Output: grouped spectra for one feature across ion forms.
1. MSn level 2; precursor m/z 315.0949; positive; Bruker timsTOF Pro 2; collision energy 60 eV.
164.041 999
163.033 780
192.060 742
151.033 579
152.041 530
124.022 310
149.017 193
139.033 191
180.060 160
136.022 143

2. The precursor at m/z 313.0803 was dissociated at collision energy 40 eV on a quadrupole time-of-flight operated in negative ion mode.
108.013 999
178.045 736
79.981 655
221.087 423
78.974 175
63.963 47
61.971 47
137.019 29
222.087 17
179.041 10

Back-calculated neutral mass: 314.0876 from 315.0949 as [M+H]+; 314.0876 from 313.0803 as [M-H]-.
Predicted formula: C12H18N4O2S2. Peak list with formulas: from the [M+H]+ precursor, 192.060 C9H10N3S+, 164.041 C8H8N2S+, 163.033 C8H7N2S+, 151.033 C7H7N2S+, 149.017 C7H5N2S+. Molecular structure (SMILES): CCS(=O)(=O)NCCNc1nc(C)nc2scc(C)c12. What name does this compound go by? N-[2-({2,5-dimethylthieno[2,3-d]pyrimidin-4-yl}amino)ethyl]ethane-1-sulfonamide.
